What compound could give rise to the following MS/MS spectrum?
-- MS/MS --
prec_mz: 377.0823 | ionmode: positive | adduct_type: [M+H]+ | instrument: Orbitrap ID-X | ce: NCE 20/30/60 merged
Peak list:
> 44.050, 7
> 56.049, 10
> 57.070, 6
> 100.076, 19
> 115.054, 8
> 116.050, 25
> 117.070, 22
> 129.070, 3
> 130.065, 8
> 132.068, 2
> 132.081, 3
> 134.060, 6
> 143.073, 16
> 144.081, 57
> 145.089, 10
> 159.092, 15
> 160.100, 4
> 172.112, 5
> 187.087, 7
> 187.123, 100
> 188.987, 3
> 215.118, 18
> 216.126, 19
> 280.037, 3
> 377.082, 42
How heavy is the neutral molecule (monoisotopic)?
376.0745
What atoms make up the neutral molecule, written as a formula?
C19H18Cl2N2O2
Which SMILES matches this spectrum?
CC(Oc1ccc(Cl)cc1Cl)C(=O)NN=C1CCCc2ccccc21
